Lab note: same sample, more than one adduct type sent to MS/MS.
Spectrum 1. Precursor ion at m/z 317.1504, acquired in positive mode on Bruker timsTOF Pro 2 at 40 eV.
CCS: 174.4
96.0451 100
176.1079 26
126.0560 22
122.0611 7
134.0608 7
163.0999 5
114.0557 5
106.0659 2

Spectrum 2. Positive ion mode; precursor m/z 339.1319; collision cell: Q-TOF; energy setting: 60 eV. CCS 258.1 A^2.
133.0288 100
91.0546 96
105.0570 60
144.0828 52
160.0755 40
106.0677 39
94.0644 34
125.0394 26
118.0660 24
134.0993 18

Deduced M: 316.1431 from 317.1504 as [M+H]+, 316.1427 from 339.1319 as [M+Na]+.
1. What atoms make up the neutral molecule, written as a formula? C17H20N2O4
2. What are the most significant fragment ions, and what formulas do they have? from the [M+H]+ precursor, 176.1079 C11H14NO+; 134.0608 C8H8NO+; 126.0560 C6H8NO2+; 122.0611 C7H8NO+; 96.0451 C5H6NO+
3. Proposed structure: CCC1CN(C(=O)COCc2cc(C)on2)c2ccccc2O1
